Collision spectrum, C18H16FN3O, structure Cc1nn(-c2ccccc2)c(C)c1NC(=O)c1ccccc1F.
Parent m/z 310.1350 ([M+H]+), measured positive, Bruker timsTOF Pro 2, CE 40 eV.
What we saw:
masses <- c(123.025, 118.066, 95.030, 292.125, 171.093, 130.066, 144.082, 310.136, 187.111, 186.104, 189.083, 154.066, 172.088, 170.085, 77.039, 156.069)
heights <- c(100.0, 11.9, 11.2, 9.4, 8.4, 7.0, 6.7, 6.3, 5.0, 2.9, 2.7, 2.7, 2.5, 2.3, 2.3, 2.3)
label <- c("C7H4FO+", NA, "C6H4F+", "C18H15FN3+", NA, NA, NA, "C18H17FN3O+", NA, NA, NA, NA, NA, NA, NA, NA)
CCS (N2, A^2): 175.3
